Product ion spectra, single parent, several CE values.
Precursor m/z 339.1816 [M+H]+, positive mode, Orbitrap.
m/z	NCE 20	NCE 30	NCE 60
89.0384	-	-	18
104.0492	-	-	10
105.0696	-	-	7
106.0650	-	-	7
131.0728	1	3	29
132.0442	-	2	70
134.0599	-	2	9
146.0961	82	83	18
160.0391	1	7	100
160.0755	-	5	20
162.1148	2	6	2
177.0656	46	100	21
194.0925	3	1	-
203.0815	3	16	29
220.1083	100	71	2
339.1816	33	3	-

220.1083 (C11H14N3O2+) dominates at low energy and 160.0391 (C9H6NO2+) at high energy.
Annotate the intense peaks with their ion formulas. 220.1083 C11H14N3O2+, 203.0815 C11H11N2O2+, 177.0656 C9H9N2O2+, 160.0755 C10H10NO+, 160.0391 C9H6NO2+, 146.0961 C10H12N+, 132.0442 C8H6NO+, 131.0728 C9H9N+
State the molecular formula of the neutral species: C19H22N4O2
SMILES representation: CN1CCN(C(=O)c2ccc(CNC(N)=O)cc2)Cc2ccccc21
